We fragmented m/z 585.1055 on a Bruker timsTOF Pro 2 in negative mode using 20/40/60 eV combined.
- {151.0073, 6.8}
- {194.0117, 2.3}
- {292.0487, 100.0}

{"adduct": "[2M-H]-", "neutral_mass": "293.0567", "formula": "C13H12ClN3O3", "name": "(1r,3r)-3-{4-chloropyrazolo[1,5-a]pyridine-3-amido}cyclobutane-1-carboxylic acid", "smiles": "C(=O)(O)C1CC(NC(=O)c2cnn3cccc(Cl)c23)C1"}
